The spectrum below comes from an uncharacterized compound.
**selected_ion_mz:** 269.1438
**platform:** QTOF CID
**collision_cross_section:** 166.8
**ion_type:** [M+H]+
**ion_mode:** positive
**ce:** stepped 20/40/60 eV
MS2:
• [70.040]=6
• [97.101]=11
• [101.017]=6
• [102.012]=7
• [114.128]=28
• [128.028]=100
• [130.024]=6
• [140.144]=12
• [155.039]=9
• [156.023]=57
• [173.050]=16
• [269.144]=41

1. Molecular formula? C12H20N4OS
2. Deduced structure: CC(Sc1nnc[nH]1)C(=O)NC1CCCCCC1
